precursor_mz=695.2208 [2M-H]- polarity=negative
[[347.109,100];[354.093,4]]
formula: C17H20N2O4S
instrument: Bruker timsTOF Pro 2
collision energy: 20 eV
ccs: 249.2
